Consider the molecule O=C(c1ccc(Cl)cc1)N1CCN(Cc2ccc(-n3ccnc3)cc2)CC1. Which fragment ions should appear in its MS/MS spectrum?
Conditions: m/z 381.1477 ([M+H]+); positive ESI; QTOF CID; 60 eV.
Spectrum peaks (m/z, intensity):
Product m/z = 158.085 157.077 130.066 90.047 145.076 89.039 103.055 116.050 117.058 91.055 104.062 77.038 138.996 111.000
Rel. Int. = 100 41 39 12 7 6 6 5 3 3 2 2 2 2
